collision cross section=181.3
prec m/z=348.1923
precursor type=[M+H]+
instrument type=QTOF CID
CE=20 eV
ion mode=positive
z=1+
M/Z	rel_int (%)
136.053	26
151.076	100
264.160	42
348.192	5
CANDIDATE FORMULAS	C11H25N9O2S (-0.5 ppm), C18H25N3O4 (+1.5 ppm), C17H28F2NO2P (+7.1 ppm), C18H26ClN5 (-7.6 ppm); 35 CHNOPSFCl formulas within 10 ppm
FORMULA	C18H25N3O4
FRAGMENTS	264.160 C15H22NO3+, 151.076 C9H11O2+
SMILES	C1COCCC1C(NCc1cccc(OC)c1OC)c1nc(C)no1
